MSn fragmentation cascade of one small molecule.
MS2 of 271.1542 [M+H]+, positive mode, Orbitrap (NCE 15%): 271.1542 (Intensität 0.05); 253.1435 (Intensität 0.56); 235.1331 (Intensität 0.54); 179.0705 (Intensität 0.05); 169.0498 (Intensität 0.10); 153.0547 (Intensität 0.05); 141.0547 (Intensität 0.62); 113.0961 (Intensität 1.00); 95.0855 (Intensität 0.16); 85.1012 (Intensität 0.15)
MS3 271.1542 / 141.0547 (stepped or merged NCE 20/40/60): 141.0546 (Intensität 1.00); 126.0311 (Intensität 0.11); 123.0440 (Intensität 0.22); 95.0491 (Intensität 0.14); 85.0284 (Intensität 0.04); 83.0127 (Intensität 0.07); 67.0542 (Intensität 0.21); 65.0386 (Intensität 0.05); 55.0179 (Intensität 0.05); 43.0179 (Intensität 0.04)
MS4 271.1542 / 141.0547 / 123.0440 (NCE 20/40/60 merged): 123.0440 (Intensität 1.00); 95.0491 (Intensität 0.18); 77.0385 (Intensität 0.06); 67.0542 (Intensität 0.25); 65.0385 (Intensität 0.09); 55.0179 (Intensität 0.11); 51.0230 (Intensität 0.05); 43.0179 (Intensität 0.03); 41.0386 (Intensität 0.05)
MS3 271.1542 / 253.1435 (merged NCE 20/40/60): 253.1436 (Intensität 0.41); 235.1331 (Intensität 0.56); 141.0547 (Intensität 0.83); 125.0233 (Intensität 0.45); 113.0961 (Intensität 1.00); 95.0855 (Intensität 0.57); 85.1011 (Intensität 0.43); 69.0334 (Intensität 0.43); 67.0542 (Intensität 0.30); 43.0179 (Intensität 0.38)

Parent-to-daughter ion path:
C14H23O5+, minus C7H14O2 gives C7H9O3+, minus H2O gives C7H7O2+
C14H23O5+, minus H2O gives C14H21O4+
Question: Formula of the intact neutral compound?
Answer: C14H22O5
Question: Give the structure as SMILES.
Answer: Cc1c(O)cc(CC(O)C(C)C(O)C(C)C)oc1=O
